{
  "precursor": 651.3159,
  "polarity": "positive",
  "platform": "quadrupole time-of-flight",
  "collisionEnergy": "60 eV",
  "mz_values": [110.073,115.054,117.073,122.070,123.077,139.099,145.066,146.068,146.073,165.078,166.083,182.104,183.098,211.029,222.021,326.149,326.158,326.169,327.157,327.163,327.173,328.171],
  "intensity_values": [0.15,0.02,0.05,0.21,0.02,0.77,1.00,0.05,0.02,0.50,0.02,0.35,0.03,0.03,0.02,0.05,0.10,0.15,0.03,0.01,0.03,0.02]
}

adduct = [2M+H]+
formula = C17H19N5O2
fragments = 165.078 C7H9N4O+, 145.066 C10H9O+, 139.099 C6H11N4+
rdbe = 11
smiles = CC(NC(=O)NCc1nnc2n1CCC2)c1cc2ccccc2o1
